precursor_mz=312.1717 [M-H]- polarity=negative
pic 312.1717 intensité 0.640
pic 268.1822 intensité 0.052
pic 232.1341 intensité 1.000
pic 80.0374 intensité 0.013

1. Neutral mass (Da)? 313.1790
2. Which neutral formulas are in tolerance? C18H23N3O2 (-0.2 ppm), C8H21F2N9O2 (+1.1 ppm), C12H25F2N3O4 (-7.5 ppm); 26 CHNOPSFCl formulas within 10 ppm
3. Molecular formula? C18H23N3O2
4. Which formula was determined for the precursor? C18H22N3O2-
5. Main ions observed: 268.1822 C17H22N3-, 232.1341 C14H18NO2-
6. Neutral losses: CO2 (carbon dioxide) to 268.1822
7. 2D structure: O=C(O)CC(c1ccccc1)C1CCN(Cc2cc[nH]n2)CC1
8. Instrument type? Bruker timsTOF Pro 2
9. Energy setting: stepped 20/40/60 eV
10. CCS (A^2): 196.2
